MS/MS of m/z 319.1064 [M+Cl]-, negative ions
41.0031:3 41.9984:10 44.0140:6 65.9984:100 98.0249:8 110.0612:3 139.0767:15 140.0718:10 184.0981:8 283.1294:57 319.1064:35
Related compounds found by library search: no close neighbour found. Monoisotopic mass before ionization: 284.1372. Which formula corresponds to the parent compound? C13H20N2O5. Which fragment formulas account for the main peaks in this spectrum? 283.1294 C13H19N2O5-; 139.0767 C8H11O2-; 65.9984 C3NO-. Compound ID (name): N-[3-hydroxy-1-(oxan-4-yl)propyl]-3-methoxy-1,2-oxazole-5-carboxamide. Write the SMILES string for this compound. COc1cc(C(=O)NC(CCO)C2CCOCC2)on1. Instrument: Orbitrap ID-X, MSn scans merged into one pseudo-MS2. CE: NCE 15/20/40/60 merged.
